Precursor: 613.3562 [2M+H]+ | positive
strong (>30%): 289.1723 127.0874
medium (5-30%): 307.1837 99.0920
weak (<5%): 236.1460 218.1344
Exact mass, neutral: 306.1744. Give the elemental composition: C17H23FN2O2. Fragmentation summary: 218.1344 C14H17FN+, 127.0874 C6H11N2O+, 99.0920 C5H11N2+. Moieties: lactam, alcohol, tertiary amine, benzene ring, piperidine, aryl fluoride. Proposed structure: CN1CCC(N2CCC(O)(Cc3cccc(F)c3)CC2)C1=O. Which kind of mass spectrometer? Bruker timsTOF Pro 2. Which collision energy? 60 eV. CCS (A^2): 234.6.
